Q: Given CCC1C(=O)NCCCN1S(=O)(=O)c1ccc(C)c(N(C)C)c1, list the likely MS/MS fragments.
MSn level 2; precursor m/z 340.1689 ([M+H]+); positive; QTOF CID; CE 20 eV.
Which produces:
strong (>30%): 312.1747
medium (5-30%): 134.0971 269.1327 340.1697
weak (<5%): 72.0816 125.1074 241.1019
Collision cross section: 177.8
